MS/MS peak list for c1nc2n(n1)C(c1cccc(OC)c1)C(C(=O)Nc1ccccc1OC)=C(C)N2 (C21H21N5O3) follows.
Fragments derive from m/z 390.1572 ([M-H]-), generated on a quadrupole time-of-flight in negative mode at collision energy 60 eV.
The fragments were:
S (>30%) | 133.052 [C6H5N4-]; 225.078 [C12H9N4O-]
M (5-30%) | 66.010 [C2N3-]; 82.028 [C4H4NO-]; 83.036 [C2H3N4-]; 91.029; 92.027; 107.037; 143.050 [C10H7O-]; 182.050; 193.053; 211.063; 251.057 [C13H7N4O2-]; 252.066; 253.073 [C13H9N4O2-]
W (<5%) | 97.053 [C3H5N4-]
